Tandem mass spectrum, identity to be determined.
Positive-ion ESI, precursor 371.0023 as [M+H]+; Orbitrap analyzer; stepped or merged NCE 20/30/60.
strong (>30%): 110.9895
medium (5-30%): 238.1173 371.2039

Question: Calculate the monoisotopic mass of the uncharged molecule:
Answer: 369.9946
Question: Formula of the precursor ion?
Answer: C15H13Cl2N2O3S+
Question: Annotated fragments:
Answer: 110.9895 C5H3OS+
Question: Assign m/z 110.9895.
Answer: C5H3OS+
Question: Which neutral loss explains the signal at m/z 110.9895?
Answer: C10H10Cl2N2O2
Question: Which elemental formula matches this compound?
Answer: C15H12Cl2N2O3S
Question: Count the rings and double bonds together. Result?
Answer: 10
Question: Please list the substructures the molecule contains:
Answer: amide; carbamate; benzene ring; thiophene; aryl chloride
Question: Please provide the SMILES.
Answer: O=C(NCC1CN(c2ccc(Cl)c(Cl)c2)C(=O)O1)c1cccs1
